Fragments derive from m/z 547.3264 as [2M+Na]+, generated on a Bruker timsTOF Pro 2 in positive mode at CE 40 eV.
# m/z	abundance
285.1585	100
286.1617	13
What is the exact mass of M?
262.1681
What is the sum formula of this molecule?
C15H22N2O2
Precursor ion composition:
C30H44N4NaO4+
Number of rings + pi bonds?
6
